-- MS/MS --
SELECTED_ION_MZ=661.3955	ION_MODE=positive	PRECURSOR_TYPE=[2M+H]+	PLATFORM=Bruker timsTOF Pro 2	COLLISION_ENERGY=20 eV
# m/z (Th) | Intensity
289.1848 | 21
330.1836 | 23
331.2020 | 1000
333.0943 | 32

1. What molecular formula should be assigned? C19H26N2O3
2. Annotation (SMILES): CC(=O)N1CCOC2CCN(C(=O)Cc3cc(C)ccc3C)CC21
3. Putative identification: 1-{4-acetyl-octahydro-2H-pyrido[4,3-b][1,4]oxazin-6-yl}-2-(2,5-dimethylphenyl)ethan-1-one
